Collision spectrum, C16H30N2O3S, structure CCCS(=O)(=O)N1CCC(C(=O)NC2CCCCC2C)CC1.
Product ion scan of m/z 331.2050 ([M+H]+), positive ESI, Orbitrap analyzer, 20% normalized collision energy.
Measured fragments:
strong (>30%): 190.089 218.084 331.204
medium (5-30%): 114.128 235.111
weak (<5%): 97.101 136.042 236.095
